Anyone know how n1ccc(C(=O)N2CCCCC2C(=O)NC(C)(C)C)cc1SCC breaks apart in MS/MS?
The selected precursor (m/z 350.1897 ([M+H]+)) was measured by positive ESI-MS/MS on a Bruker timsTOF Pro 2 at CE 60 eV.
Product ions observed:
Mz <- c(77.0387, 78.0338, 82.9951, 84.0810, 94.0653, 106.0654, 110.0063, 111.0138, 111.0267, 112.0230, 138.0016, 138.0379, 139.0456, 166.0327, 193.0803)
int <- c(14, 16, 26, 31, 16, 17, 80, 31, 89, 28, 55, 75, 100, 48, 14)
label <- c("C6H5+", "C5H4N+", NA, "C5H10N+", "C6H8N+", "C7H8N+", "C5H4NS+", "C5H5NS+", NA, "C5H6NS+", "C6H4NOS+", "C7H8NS+", "C7H9NS+", "C8H8NOS+", "C10H13N2S+")
